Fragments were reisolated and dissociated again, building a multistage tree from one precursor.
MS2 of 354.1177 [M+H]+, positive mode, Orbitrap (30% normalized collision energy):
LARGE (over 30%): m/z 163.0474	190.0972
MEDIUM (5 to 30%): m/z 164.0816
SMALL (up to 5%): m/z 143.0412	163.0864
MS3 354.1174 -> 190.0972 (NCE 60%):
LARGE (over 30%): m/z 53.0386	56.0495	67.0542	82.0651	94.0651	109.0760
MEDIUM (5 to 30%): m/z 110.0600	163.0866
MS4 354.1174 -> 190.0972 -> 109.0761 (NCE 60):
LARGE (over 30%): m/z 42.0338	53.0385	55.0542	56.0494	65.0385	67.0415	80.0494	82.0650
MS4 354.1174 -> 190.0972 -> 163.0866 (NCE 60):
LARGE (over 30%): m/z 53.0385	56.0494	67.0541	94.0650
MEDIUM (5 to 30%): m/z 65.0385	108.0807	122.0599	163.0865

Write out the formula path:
C15H15F3N5O2+ -(C5H3F3N2O)-> C10H12N3O+ -(CHN)-> C9H11N2O+
Give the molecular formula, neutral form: C15H14F3N5O2
Annotated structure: Cc1ccc(-c2noc(C(C)n3ccc(C(F)(F)F)n3)n2)c(=O)n1C
